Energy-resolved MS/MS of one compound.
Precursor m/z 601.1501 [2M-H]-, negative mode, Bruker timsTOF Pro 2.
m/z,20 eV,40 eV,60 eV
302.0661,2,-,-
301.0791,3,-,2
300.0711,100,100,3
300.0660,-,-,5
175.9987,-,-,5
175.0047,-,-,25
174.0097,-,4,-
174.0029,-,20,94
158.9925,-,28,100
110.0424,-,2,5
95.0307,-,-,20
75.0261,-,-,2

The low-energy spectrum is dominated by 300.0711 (C13H15FNO4S-), the high-energy spectrum by 158.9925 (C6H4FO2S-).
Fragment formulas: 300.0711 C13H15FNO4S-; 174.0029 C6H5FNO2S-; 158.9925 C6H4FO2S-; 95.0307 C6H4F-
Give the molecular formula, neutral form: C13H16FNO4S
Name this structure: 1-(3-fluorobenzenesulfonamido)cyclohexane-1-carboxylic acid
Structure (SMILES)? C1CCC(NS(=O)(=O)c2cccc(F)c2)(C(=O)O)CC1
